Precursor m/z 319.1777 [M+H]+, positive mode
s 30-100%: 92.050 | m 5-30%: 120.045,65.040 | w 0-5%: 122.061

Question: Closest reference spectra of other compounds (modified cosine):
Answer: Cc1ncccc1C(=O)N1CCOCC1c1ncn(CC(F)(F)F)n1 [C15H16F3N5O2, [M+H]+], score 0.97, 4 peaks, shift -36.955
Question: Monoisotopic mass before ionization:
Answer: 318.1692
Question: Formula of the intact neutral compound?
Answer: C16H22N4O3
Question: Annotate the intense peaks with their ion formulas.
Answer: 120.045 C7H6NO+; 92.050 C6H6N+; 65.040 C5H5+
Question: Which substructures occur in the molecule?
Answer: amide; methoxy; urea; pyridine; piperidine
Question: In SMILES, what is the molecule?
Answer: COCCN1C(=O)NC2CN(C(=O)c3cccnc3C)CCC21
Question: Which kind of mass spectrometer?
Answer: Bruker timsTOF Pro 2
Question: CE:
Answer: 60 eV
Question: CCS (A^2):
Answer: 170.8
